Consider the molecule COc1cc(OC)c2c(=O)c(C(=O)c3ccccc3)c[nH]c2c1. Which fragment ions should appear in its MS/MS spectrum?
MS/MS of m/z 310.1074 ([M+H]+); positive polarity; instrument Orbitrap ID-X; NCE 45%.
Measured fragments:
189.042 / 2
204.066 / 2
207.053 / 2
232.061 / 100
238.086 / 3
266.081 / 3
267.089 / 10
294.076 / 8
310.108 / 16
